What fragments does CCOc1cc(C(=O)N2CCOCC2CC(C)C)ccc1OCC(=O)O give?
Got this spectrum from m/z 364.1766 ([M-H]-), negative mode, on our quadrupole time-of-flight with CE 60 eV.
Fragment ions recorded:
Strong (> 30 %): 108.0219 [C6H4O2-], 136.0165 [C7H4O3-], 190.0508 [C10H8NO3-], 277.1327 [C15H19NO4-], 278.1402 [C15H20NO4-]
Medium (5–30 %): 107.0138 [C6H3O2-], 121.0288 [C7H5O2-], 134.0243, 148.0404 [C8H6NO2-], 163.0271, 164.0347 [C8H6NO3-], 176.0341 [C9H6NO3-], 177.0438 [C9H7NO3-], 178.0508 [C9H8NO3-], 204.0661 [C11H10NO3-], 219.0897, 220.0618 [C11H10NO4-], 246.1136 [C14H16NO3-], 247.1214, 249.1361
CCS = 191.5
